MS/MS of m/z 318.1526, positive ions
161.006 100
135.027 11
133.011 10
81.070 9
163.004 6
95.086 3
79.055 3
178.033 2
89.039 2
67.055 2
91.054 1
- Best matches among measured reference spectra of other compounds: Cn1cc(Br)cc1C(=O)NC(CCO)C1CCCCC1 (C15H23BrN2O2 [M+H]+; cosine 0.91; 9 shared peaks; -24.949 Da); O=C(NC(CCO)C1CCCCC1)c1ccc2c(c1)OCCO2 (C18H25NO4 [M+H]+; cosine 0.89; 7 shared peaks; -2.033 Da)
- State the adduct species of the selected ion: [M+H]+
- what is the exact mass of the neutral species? 317.1449
- Give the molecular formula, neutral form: C18H23NO2S
- Structure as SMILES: CC(CCO)C1(CNC(=O)c2csc3ccccc23)CCC1
- MS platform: Bruker timsTOF Pro 2
- Which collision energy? 40 eV
- Collision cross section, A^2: 173.2
